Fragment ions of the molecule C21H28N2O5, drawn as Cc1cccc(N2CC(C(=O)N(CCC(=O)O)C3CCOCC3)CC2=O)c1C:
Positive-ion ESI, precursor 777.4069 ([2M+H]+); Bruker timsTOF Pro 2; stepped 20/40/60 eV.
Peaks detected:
134.0968 / 0.184
256.1190 / 0.108
305.1499 / 0.054
371.1971 / 0.021
389.2085 / 1.000
777.4067 / 0.034
CCS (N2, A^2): 276.6
